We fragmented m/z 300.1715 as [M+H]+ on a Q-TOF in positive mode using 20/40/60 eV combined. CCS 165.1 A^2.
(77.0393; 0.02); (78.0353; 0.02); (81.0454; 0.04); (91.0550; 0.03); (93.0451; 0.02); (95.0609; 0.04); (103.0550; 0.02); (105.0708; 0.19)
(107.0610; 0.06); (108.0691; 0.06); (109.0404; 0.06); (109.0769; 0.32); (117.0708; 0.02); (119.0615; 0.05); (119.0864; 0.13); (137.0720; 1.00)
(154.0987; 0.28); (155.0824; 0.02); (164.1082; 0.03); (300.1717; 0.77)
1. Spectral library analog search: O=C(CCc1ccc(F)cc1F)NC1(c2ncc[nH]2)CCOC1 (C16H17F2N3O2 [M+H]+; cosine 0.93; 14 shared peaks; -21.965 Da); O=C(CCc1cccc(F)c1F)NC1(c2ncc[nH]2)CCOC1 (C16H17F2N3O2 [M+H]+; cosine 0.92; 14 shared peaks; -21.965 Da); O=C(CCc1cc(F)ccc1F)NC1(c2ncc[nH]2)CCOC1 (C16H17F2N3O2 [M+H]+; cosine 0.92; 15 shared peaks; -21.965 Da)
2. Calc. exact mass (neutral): 299.1634
3. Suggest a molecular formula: C17H21N3O2
4. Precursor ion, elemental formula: C17H22N3O2+
5. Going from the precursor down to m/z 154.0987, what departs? C10H10O
6. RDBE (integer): 9
7. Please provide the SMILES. Cc1ccccc1CCC(=O)NC1(c2ncc[nH]2)CCOC1
